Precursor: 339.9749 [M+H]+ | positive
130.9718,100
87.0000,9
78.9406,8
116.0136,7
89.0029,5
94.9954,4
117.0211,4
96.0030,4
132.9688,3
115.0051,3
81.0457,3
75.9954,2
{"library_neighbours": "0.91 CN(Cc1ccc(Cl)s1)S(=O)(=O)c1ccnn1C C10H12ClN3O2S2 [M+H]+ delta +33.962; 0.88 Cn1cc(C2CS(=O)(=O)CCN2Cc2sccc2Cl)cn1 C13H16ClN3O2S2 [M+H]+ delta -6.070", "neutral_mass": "338.9670", "candidate_formulas": "C7H12Cl2NO8P (-0.4 ppm), C10H11Cl2N3O2S2 (+1.9 ppm), C15H8Cl2FNOS (-3.4 ppm), C8H6F5NO4S2 (+5.3 ppm), C11H5F4NO3S2 (+8.6 ppm); 80 CHNOPSFCl formulas within 10 ppm", "formula": "C10H11Cl2N3O2S2", "smiles": "c1cc(CN(C)S(=O)(=O)c2c(Cl)cnn2C)sc1Cl", "instrument": "Bruker timsTOF Pro 2", "collision_energy": "60 eV", "ccs": "163.4"}
